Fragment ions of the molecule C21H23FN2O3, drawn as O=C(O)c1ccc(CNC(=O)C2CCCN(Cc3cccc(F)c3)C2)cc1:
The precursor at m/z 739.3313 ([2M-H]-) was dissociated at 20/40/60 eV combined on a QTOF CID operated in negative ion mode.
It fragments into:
**+ (≤ 5 %)** 188.108 [C12H14NO-],305.166 [C20H21N2O-]
**++ (5–30 %)** 325.172 [C20H22FN2O-]
**+++ (> 30 %)** 369.162 [C21H22FN2O3-]
CCS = 269.1
